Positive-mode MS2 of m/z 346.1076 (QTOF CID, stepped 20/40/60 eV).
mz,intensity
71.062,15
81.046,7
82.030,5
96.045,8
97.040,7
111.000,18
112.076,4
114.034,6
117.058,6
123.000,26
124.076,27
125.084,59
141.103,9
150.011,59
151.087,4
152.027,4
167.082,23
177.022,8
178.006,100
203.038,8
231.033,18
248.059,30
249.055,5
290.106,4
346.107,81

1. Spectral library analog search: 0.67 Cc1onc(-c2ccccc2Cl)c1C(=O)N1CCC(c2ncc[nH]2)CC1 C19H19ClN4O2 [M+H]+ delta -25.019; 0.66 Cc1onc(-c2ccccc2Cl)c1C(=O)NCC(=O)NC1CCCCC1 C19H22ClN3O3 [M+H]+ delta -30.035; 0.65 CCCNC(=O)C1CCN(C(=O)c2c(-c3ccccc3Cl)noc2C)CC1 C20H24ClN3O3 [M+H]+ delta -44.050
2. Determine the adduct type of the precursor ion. [M+H]+
3. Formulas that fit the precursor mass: C11H24NO7PS (-2.3 ppm), C13H19N3O6S (+2.5 ppm), C16H16ClN5O2 (+3.1 ppm), C11H21FNO8P (+4.2 ppm), C11H16FN7O3S (-4.7 ppm); 81 CHNOPSFCl formulas within 10 ppm
4. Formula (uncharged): C16H16ClN5O2
5. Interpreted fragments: 167.082 C8H11N2O2+, 141.103 C7H13N2O+, 124.076 C7H10NO+, 111.000 C6H4Cl+, 97.040 C4H5N2O+, 96.045 C5H6NO+, 81.046 C4H5N2+, 71.062 C3H7N2+
6. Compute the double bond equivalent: 11
7. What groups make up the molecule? amide, benzene ring, aryl chloride
8. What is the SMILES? c1ccc(-n2cc(C(=O)NCc3cnc(CCC)o3)nn2)c(Cl)c1
9. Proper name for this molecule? 1-(2-chlorophenyl)-N-[(2-propyl-1,3-oxazol-5-yl)methyl]-1H-1,2,3-triazole-4-carboxamide
